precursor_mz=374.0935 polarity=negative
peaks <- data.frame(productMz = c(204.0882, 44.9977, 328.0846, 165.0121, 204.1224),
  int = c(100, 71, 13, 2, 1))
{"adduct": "[M+HCOO]-", "formula": "C15H15N5O2S", "smiles": "Cc1cc(OC2CN(C(=O)Cc3ccsc3)C2)n2ncnc2n1", "instrument": "Orbitrap ID-X", "collision_energy": "NCE 15%"}
